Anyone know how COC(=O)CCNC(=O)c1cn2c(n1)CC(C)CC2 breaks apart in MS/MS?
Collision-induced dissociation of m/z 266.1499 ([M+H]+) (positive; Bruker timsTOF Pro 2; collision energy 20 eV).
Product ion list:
(163.087 100),(266.150 54),(234.124 14),(192.113 8),(248.139 6),(180.113 6)
CCS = 165.6
